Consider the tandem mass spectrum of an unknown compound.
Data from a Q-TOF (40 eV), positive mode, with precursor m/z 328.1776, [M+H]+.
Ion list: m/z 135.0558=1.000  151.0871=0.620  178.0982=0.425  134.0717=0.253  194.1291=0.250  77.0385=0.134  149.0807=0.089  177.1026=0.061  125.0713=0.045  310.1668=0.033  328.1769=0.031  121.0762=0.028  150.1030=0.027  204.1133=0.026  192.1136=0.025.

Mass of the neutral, [M+H]+ basis: 328.1776 - 1.0073 = 327.1703 Da
formula_candidates=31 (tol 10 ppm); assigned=C17H21N5O2; error=+2.4 ppm; rdbe=10
Subformula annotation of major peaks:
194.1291 C10H16N3O+, loss of C7H6N2O
178.0982 C9H12N3O+, loss of C8H10N2O
177.1026 C10H13N2O+, loss of C7H9N3O
151.0871 C8H11N2O+, loss of C9H11N3O
149.0807 C7H9N4+, loss of C10H13NO2
135.0558 C7H7N2O+, loss of C10H15N3O
134.0717 C7H8N3+, loss of C10H14N2O2
Annotated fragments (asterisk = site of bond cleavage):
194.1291 *N1CCN(c2cc(OC)ccn2)CC1
177.1026 *CCN(CC*)c1cc(OC)ccn1
135.0558 *C(=O)c1cc(C2CC2)[nH]n1
The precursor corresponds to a C17H21N5O2 species with structure COc1ccnc(N2CCN(C(=O)c3cc(C4CC4)[nH]n3)CC2)c1.
